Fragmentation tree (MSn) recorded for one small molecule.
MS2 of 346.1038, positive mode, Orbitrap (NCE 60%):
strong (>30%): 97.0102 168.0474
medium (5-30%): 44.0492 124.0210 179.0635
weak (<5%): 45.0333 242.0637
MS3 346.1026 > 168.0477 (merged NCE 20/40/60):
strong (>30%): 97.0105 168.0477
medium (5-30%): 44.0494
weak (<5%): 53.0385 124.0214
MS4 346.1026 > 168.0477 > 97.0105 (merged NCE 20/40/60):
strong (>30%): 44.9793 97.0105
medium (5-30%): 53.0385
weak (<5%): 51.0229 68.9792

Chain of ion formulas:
C17H20N3OS2+ -(C9H10N2S)-> C8H10NOS+ -(C3H5NO)-> C5H5S+
Q: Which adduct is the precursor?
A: [M+H]+
Q: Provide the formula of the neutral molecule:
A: C17H19N3OS2
Q: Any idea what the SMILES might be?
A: O=C(Cc1ccsc1)NCCn1nc(C)c(-c2cccs2)c1C
